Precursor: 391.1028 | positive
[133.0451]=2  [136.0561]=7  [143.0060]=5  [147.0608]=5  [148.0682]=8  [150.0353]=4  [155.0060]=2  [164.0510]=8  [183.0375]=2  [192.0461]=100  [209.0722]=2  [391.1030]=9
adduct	[M+H]+
neutral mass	390.0947
formula	C20H17ClF2N2O2
precursor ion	C20H18ClF2N2O2+
fragments	192.0461 C10H7FNO2+; 164.0510 C9H7FNO+; 148.0682 C10H9F+
smiles	O=C1CCc2cc(C(=O)NCC3(c4ccc(F)cc4Cl)CC3)c(F)cc2N1
instrument	Bruker timsTOF Pro 2
collision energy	20/40/60 eV combined
ccs	188.9
